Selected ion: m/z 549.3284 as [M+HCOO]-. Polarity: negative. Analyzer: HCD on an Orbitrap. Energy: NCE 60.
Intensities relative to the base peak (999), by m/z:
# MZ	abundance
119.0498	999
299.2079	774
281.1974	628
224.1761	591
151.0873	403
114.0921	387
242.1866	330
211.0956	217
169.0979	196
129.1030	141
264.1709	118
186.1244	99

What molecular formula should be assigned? C27H44N4O5
Product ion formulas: 299.2079 C14H27N4O3-, 242.1866 C12H24N3O2-, 224.1761 C12H22N3O-, 211.0956 C9H13N3O3-, 169.0979 C8H13N2O2-, 151.0873 C8H11N2O-, 119.0498 C8H7O-, 114.0921 C6H12NO-
Functional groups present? amide; phenol; benzene ring
2D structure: CCCCCC(=O)NC(Cc1ccc(O)cc1)C(=O)NC(C(=O)NCCCCCC(N)=O)C(C)CC
Proposed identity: dihexa
